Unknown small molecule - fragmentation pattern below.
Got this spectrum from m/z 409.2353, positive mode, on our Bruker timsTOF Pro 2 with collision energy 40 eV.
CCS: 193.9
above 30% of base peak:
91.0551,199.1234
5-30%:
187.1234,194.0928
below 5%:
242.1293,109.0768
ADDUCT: [M+H]+
NEUTRAL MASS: 408.2274
PRECURSOR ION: C22H29N6O2+
DIAGNOSTIC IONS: 91.0551 = benzyl/tropylium
FORMULA: C22H28N6O2
RDBE: 12
GROUPS: urea; benzene ring; piperidine; pyrazole
SMILES: Cc1noc(C2CCCN(C(=O)NCc3c(C)nn(Cc4ccccc4)c3C)C2)n1
